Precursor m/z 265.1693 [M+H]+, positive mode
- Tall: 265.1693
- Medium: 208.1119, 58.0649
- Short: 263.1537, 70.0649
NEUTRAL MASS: 264.1626
FORMULA: C18H20N2
CLASS: Organoheterocyclic compounds > Benzazepines > Dibenzazepines
SMILES: CN1CCN2c3ccccc3Cc3ccccc3C2C1
NAME: mianserin
INSTRUMENT: Orbitrap ID-X
COLLISION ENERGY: NCE 20%
